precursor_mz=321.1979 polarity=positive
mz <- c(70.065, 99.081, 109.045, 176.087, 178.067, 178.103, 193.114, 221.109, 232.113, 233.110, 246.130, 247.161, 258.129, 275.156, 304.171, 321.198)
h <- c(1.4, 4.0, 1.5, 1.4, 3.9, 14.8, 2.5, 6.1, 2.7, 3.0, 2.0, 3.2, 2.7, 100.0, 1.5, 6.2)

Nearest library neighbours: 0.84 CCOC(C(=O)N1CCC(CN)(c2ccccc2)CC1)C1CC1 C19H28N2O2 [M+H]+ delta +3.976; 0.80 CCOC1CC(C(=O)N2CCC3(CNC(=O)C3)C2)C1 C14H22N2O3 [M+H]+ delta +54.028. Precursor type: [M+H]+. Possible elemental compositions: C18H25FN2O2 (+1.9 ppm), C18H28N2OS (-5.0 ppm), C15H29FN2O2S (-8.6 ppm); 18 CHNOPSFCl formulas within 10 ppm. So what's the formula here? C18H25FN2O2. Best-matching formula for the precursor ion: C18H26FN2O2+. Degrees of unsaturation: 7. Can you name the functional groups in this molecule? amide, primary amine, benzene ring, piperidine, aryl fluoride. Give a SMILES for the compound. CCOC(C(=O)N1CCC(c2ccc(F)cc2)C(N)C1)C1CC1. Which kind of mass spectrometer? Bruker timsTOF Pro 2. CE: 20 eV. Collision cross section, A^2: 178.3.
